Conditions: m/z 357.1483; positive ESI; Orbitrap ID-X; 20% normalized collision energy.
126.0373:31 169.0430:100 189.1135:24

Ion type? [M+H]+. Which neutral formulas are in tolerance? C16H30ClFOS2 (-0.1 ppm), C13H25FN2O6S (-2.0 ppm), C17H20N6OS (-2.5 ppm); 40 CHNOPSFCl formulas within 5 ppm. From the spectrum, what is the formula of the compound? C17H20N6OS. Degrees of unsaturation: 11. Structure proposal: Cc1csc(C(C)NC(=O)N2CCN(c3ccc(C#N)cn3)CC2)n1.
